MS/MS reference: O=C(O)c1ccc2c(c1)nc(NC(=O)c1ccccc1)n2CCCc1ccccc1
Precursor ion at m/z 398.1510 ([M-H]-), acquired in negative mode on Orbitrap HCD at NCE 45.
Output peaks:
120.0454; 29 [C7H6NO-]
132.0566; 43 [C7H6N3-]
145.0406; 231 [C8H5N2O-]
158.0359; 289 [C8H4N3O-]
176.0463; 67 [C8H6N3O2-]
202.0254; 226 [C9H4N3O3-]
236.0822; 502 [C14H10N3O-]
280.0718; 999 [C15H10N3O3-]
354.1593; 77 [C23H20N3O-]
398.1494; 130 [C24H20N3O3-]
